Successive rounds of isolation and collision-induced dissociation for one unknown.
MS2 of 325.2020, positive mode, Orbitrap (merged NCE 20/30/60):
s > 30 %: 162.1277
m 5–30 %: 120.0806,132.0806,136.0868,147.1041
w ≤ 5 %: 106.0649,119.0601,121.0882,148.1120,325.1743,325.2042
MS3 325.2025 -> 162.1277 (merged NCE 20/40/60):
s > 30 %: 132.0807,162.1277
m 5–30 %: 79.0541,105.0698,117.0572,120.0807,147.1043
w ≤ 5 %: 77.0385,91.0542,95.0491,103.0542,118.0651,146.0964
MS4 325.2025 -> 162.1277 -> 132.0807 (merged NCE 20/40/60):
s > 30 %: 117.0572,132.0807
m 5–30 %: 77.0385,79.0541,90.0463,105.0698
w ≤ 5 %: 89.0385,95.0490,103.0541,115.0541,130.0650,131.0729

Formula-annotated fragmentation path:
C19H25N4O+ -(C8H9N3O)-> C11H16N+ -(C2H6)-> C9H10N+
Q: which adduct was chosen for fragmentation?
[M+H]+
Molecular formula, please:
C19H24N4O
Identity:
2-(2,4-dimethylanilino)-N'-[(6-methyl-2-pyridinyl)methylene]butanohydrazide
Structure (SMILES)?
CCC(Nc1ccc(C)cc1C)C(=O)NN=Cc1cccc(C)n1
